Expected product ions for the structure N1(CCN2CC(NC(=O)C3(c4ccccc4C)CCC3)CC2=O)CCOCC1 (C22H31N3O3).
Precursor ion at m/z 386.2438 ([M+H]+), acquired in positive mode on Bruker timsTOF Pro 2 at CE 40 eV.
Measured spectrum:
large (over 30%) | 110.0607 [C6H8NO+]
medium (5 to 30%) | 82.0658 [C5H8N+]; 197.1288 [C10H17N2O2+]; 386.2447 [C22H32N3O3+]
small (up to 5%) | 114.0919 [C6H12NO+]; 117.0703 [C9H9+]; 145.1016 [C11H13+]; 358.2132 [C20H28N3O3+]
